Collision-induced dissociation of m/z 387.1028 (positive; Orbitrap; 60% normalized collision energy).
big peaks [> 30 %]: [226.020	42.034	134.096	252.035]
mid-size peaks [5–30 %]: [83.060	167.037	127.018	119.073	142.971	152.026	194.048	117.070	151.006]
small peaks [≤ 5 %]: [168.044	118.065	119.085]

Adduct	[M+H]+
Precursor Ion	C19H20ClN4OS+
Formula	C19H19ClN4OS
Rdbe	12
Groups	amide, thioether, benzene ring, aryl chloride
Smiles	Cc1ccc(NC(=O)C(C)Sc2nnc(C)n2-c2cccc(Cl)c2)cc1
